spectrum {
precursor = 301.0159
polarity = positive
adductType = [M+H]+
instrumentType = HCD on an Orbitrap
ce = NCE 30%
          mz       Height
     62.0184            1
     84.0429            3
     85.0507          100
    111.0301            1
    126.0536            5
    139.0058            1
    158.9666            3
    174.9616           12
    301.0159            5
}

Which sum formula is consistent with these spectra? C10H9ClN4O3S
Annotated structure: O=C(CS(=O)(=O)c1ccc(Cl)cc1)Nc1ncn[nH]1
